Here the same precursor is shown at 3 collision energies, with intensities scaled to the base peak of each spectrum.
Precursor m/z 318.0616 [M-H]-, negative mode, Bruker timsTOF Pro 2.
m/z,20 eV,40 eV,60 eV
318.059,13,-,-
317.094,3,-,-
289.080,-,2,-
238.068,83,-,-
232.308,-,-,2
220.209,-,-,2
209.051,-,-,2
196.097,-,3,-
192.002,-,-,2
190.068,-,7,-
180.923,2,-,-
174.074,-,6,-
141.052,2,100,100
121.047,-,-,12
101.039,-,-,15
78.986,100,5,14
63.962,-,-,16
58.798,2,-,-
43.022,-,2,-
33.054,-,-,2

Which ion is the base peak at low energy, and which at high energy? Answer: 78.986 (CH3O2S-) and 141.052 (C8H7F2-), respectively.
Q: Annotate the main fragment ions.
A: 238.068 C12H10F2NO2-; 141.052 C8H7F2-; 101.039 C8H5-; 78.986 CH3O2S-; 63.962 O2S-
Q: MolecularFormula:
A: C13H15F2NO4S
Q: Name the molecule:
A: 2-(2,5-difluoro-4-methylphenyl)-N-[(3S,4S)-4-hydroxy-1,1-dioxo-1lambda6-thiolan-3-yl]acetamide
Q: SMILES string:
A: Cc1cc(F)c(CC(=O)NC2CS(=O)(=O)CC2O)cc1F
